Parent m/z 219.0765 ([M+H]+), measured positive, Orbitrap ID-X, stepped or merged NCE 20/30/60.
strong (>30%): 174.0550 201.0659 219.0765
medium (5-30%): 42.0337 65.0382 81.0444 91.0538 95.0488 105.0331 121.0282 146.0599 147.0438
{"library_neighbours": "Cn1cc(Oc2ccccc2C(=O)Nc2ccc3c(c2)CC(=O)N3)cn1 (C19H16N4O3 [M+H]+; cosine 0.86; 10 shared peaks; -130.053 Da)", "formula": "C11H10N2O3", "fragments": "201.0659 C11H9N2O2+; 121.0282 C7H5O2+; 105.0331 C7H5O+; 95.0488 C6H7O+; 81.0444 C4H5N2+", "groups": "carboxylic acid, benzene ring, pyrazole", "smiles": "Cn1cc(Oc2ccccc2C(=O)O)cn1"}
